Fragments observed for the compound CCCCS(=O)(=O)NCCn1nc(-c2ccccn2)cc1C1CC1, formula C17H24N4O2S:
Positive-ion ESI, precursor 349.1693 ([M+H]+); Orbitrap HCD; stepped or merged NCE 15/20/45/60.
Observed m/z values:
44.0493:15.6 C2H6N+
57.0696:4.2 C4H9+
108.0110:2.7 C2H6NO2S+
143.0726:3.5
184.0867:7.4 C11H10N3+
186.1023:31.3 C11H12N3+
198.1023:8.1 C12H12N3+
349.1686:100.0 C17H25N4O2S+
